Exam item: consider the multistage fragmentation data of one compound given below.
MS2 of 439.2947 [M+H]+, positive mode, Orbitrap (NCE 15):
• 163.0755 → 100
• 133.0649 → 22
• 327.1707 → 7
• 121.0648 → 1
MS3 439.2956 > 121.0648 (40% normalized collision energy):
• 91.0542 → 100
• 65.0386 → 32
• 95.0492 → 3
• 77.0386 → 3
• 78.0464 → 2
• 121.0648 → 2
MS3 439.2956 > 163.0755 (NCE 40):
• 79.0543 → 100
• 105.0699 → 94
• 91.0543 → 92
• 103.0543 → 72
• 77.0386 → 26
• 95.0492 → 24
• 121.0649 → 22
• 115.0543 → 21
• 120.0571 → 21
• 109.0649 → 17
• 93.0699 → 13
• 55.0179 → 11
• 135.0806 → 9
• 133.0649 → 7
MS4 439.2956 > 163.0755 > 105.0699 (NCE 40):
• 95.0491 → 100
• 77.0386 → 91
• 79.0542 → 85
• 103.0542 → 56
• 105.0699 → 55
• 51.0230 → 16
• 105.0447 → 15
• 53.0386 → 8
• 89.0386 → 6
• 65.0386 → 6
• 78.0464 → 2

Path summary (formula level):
C27H39N2O3+ -(C19H30N2O2)-> C8H9O+
C27H39N2O3+ -(C17H28N2O)-> C10H11O2+ -(C2H2O2)-> C8H9+
Candidate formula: C27H38N2O3
Class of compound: Benzoic acids and derivatives
Library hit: Veledimex
Deduced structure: C(=O)(c1cc(C)cc(C)c1)N(NC(=O)c1cccc(OC)c1CC)C(CCC)C(C)(C)C
